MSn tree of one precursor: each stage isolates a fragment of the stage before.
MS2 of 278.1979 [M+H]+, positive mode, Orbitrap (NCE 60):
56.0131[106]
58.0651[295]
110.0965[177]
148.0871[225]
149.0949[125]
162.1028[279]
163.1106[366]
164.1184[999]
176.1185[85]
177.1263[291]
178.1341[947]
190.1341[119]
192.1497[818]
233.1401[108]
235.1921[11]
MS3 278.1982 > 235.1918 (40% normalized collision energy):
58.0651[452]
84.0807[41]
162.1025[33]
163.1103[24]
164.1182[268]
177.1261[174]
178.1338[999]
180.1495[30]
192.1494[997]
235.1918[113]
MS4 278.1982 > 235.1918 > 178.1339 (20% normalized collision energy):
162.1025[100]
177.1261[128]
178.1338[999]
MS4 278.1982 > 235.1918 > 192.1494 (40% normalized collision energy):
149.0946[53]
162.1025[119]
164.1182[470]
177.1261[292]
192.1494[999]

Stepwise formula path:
C14H24N5O+ -(CHNO)-> C13H23N4+ -(C3H7N)-> C10H16N3+
C14H24N5O+ -(CHNO)-> C13H23N4+ -(C2H5N)-> C11H18N3+
Formula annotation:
C14H23N5O
Give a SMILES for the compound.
CC(C)(C)c1ccnc(N2CCCN(C(N)=O)CC2)n1
